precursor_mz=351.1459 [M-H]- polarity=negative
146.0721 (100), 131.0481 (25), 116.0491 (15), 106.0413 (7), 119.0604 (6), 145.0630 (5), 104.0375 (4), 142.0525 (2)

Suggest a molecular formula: C19H20N4O3
Predicted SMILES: Cc1cc2ncc(C(=O)NC(c3ccccc3)C(C)C(=O)O)c(C)n2n1
Proper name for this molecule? 3-({2,7-dimethylpyrazolo[1,5-a]pyrimidin-6-yl}formamido)-2-methyl-3-phenylpropanoic acid
MS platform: Bruker timsTOF Pro 2
Collision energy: 60 eV
CCS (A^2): 190.8
